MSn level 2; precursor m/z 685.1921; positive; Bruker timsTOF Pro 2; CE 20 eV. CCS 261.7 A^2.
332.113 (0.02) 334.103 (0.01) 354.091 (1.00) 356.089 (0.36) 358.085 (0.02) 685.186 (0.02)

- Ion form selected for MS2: [2M+Na]+
- State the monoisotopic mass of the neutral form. 331.1009
- Elemental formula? C15H22ClNO3S
